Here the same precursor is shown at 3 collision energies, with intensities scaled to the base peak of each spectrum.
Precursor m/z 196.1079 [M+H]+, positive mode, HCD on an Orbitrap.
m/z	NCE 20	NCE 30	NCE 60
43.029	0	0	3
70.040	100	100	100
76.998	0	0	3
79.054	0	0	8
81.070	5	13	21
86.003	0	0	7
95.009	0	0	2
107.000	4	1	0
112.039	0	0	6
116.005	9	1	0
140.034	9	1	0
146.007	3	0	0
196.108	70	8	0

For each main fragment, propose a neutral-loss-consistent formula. 81.070 C6H9+; 70.040 C2H4N3+. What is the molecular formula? C9H13N3O2. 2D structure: O=C(O)C1CCCCC1n1cncn1.
